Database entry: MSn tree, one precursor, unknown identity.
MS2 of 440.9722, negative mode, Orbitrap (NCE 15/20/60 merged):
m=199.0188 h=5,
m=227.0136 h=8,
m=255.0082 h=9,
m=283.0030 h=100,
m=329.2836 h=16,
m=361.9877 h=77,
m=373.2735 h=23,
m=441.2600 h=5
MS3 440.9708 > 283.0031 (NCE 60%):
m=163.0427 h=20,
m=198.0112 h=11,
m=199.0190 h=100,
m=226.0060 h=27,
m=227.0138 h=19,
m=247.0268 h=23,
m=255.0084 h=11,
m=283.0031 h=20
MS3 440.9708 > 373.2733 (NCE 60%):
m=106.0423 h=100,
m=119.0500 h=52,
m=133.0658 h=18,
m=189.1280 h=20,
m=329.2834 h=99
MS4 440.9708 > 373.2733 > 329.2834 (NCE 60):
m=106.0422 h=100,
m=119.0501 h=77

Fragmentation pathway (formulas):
C17H11Cl2N2O6S- -(C7H4Cl2)-> C10H7N2O6S-
Adduct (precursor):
[M-H]-
Assigned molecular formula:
C17H12Cl2N2O6S
Putative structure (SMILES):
CS(=O)(=O)Oc1ccc2c(NC(N)=O)c(C(=O)c3ccc(Cl)cc3Cl)oc2c1
Name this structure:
Lirimilast
